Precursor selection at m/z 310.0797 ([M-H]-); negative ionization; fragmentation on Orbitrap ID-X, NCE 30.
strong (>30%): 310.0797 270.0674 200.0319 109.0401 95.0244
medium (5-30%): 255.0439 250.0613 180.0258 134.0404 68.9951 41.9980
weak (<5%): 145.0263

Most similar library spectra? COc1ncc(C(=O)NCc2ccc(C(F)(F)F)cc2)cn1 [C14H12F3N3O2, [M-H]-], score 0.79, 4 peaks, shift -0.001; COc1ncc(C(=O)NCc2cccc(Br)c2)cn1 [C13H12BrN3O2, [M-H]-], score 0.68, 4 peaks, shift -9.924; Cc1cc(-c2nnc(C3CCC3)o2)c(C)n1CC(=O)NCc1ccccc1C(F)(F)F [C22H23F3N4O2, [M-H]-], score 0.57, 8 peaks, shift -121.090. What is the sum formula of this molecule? C14H12F3N3O2. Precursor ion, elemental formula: C14H11F3N3O2-. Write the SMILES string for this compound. COc1ncc(C(=O)NCc2ccccc2C(F)(F)F)cn1. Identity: 2-METHOXY-N-{[2-(TRIFLUOROMETHYL)PHENYL]METHYL}PYRIMIDINE-5-CARBOXAMIDE.
